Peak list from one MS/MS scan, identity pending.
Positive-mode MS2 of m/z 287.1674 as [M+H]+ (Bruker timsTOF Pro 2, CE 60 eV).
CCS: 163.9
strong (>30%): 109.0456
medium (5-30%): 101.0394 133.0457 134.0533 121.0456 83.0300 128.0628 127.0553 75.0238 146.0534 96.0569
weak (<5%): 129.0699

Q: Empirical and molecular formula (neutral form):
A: C16H19FN4
Q: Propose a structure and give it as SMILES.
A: c1ccc(F)c(C2(CNC3CCc4ncnn4C3)CC2)c1
